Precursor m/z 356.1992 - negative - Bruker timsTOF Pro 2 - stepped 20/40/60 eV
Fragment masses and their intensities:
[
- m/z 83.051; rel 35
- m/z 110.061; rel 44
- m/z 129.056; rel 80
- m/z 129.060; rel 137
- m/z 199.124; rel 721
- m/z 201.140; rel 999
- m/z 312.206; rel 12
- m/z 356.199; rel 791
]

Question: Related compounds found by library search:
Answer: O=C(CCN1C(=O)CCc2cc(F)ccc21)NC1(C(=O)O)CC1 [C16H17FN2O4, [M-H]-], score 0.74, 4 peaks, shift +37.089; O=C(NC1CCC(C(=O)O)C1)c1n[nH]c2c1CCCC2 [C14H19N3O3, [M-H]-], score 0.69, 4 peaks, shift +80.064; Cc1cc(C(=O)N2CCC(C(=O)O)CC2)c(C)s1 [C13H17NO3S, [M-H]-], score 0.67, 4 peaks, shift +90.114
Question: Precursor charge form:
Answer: [M-H]-
Question: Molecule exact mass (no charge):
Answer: 357.2052
Question: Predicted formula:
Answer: C20H27N3O3
Question: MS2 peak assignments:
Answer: 201.140 C13H17N2-, 199.124 C13H15N2-, 129.060 C9H7N-, 129.056 C6H9O3-, 110.061 C6H8NO-, 83.051 C5H7O-
Question: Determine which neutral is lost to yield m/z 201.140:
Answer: C7H9NO3
Question: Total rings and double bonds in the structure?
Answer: 9
Question: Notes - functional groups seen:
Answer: carboxylic acid, amide, secondary amine, tertiary amine, benzene ring, piperidine, pyrrolidine
Question: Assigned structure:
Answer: O=C(O)C1CCC(C(=O)N2CCc3c(CN4CCCC4)cccc32)CN1
